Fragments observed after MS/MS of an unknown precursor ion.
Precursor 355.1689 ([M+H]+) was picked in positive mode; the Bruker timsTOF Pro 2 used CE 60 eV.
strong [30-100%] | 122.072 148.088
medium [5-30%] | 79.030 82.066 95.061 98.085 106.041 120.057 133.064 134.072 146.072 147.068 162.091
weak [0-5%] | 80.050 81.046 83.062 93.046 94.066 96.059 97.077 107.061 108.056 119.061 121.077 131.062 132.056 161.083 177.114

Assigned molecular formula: C18H19FN6O
Structure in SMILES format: Cc1cc(-c2noc(CN3CCN(c4cnccn4)CC3)n2)ccc1F
What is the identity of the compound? 2-(4-{[3-(4-fluoro-3-methylphenyl)-1,2,4-oxadiazol-5-yl]methyl}piperazin-1-yl)pyrazine
